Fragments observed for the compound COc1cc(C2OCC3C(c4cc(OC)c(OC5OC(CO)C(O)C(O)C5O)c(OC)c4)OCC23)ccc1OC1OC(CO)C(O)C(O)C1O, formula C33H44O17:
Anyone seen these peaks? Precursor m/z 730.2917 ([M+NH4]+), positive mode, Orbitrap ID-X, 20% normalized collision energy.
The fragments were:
137.059 77 C8H9O2+
175.075 201 C11H11O2+
180.086 62
205.086 500 C12H13O3+
217.086 62 C13H13O3+
235.096 786 C13H15O4+
265.107 999 C14H17O5+
341.139 47 C20H21O5+
353.137 88 C21H21O5+
371.148 427 C21H23O6+
